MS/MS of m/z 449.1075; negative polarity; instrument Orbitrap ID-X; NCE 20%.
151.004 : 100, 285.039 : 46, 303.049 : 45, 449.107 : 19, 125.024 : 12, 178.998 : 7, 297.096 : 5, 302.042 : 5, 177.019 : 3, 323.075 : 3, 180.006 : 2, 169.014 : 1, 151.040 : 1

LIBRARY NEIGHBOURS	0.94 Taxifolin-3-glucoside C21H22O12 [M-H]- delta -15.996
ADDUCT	[M-H]-
FORMULA	C21H22O11
CLASS	Flavonoids / Flavonoid glycosides
NP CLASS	Shikimates and Phenylpropanoids; Flavonoids
GROUPS	ketone; phenol; alcohol; glycoside; benzene ring
SMILES	c1cc(C2Oc3cc(O)cc(O)c3C(=O)C2OC2OC(C)C(O)C(O)C2O)cc(O)c1O
NAME	Astilbin
REPORTED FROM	Smilax glabra, Vitis vinifera, Hypericum perforatum, Engelhardia roxburghiana, among others
